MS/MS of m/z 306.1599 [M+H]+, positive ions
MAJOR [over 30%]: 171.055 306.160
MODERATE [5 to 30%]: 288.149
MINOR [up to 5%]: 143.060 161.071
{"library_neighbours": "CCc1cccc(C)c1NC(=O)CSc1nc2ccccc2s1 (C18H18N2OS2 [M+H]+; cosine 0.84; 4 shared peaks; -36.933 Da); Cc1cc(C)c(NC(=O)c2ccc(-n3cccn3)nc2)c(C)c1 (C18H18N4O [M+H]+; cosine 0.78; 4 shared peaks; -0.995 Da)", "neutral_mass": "305.1528", "formula": "C19H19N3O", "fragments": "288.149 C19H18N3+; 171.055 C10H7N2O+", "groups": "amide; benzene ring; pyridine", "smiles": "Cc1cc(C)c(NC(=O)c2cc3ccccc3nc2N)c(C)c1", "name": "2-amino-N-(2,4,6-trimethylphenyl)quinoline-3-carboxamide", "instrument": "Orbitrap ID-X", "collision_energy": "NCE 30%"}
